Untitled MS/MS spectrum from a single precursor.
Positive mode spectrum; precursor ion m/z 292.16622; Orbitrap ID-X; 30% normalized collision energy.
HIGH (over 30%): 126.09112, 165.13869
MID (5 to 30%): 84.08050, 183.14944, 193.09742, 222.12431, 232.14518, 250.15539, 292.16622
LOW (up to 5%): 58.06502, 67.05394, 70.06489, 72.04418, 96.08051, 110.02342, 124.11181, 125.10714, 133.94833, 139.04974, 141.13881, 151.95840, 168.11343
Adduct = [M+H]+
Formula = C15H21N3O3
Smiles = CC(=O)N(CC1CCCN1C(=O)Cc1ccon1)C1CC1
